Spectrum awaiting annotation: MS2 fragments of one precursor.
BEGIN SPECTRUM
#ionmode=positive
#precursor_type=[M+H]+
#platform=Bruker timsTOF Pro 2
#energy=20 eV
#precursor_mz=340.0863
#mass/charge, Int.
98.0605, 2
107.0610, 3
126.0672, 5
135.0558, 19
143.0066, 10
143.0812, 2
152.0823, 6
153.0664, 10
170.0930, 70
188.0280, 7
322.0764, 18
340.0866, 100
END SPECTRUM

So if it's [M+H]+, the molecule itself is 340.0863 - 1.0073 = 339.0790 Da.
formula_candidates=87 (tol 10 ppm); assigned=C15H15ClFN3O3; error=+1.3 ppm; rdbe=9
Given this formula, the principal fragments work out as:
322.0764 C15H14ClFN3O2+, loss of water (H2O)
188.0280 C8H8ClFNO+, loss of C7H8N2O2
153.0664 C7H9N2O2+, loss of C8H7ClFNO
152.0823 C7H10N3O+, loss of C8H6ClFO2
143.0066 C7H5ClF+, loss of C8H11N3O3
135.0558 C7H7N2O+, loss of C8H9ClFNO2
The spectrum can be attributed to 2-(3-chloro-4-fluorophenyl)-N-[(3S,4S)-4-(1H-pyrazol-4-yloxy)oxolan-3-yl]acetamide, C15H15ClFN3O3, O=C(Cc1ccc(F)c(Cl)c1)NC1COCC1Oc1cn[nH]c1.
